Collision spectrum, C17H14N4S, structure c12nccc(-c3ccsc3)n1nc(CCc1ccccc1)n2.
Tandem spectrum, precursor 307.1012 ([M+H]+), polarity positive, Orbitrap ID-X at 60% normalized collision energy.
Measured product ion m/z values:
Ion m/z, Rel. Int.
103.0542, 0.03
105.0699, 0.09
106.0651, 0.03
130.0652, 0.08
161.0169, 0.09
162.0247, 0.15
175.0327, 0.11
188.0278, 0.06
189.0358, 0.04
216.0467, 1.00
307.1016, 0.07
